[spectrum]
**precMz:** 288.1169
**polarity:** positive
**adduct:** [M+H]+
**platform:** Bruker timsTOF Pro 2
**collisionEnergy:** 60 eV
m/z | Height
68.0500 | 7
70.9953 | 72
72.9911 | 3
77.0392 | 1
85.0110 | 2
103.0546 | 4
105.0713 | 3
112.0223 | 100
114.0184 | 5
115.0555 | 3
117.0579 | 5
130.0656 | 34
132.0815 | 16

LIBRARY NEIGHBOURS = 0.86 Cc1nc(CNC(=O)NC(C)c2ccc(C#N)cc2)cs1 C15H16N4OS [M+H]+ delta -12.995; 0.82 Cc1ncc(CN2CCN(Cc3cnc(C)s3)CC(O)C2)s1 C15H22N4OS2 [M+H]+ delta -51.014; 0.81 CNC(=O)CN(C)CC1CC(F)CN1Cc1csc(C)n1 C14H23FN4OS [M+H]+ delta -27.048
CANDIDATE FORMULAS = C7H19ClFN7S (+0.4 ppm), C15H17N3OS (+1.4 ppm), C12H18FN3O2S (-2.6 ppm), C7H21N5O3S2 (+3.6 ppm); 31 CHNOPSFCl formulas within 10 ppm
FORMULA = C15H17N3OS
SMILES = Cc1ncc(CN2Cc3ccccc3CC2C(N)=O)s1
